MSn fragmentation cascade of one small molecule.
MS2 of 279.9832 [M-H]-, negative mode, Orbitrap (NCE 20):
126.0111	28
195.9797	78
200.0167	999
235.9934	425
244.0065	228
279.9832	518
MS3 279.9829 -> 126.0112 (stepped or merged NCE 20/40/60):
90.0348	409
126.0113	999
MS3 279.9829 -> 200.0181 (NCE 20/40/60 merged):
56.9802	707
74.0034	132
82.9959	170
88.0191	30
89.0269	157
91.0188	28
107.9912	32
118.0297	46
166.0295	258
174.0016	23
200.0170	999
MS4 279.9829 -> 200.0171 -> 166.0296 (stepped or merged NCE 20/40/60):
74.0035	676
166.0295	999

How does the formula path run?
C12H7ClNO3S- -(C6H2O3S)-> C6H5ClN-
C12H7ClNO3S- -(CHClO2)-> C11H6NOS- -(H2S)-> C11H4NO-
What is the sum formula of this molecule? C12H8ClNO3S. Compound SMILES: O=C(O)c1ccc(Cl)c(NC(=O)c2cccs2)c1. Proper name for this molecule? 4-chloro-3-(thiophene-2-amido)benzoic acid.
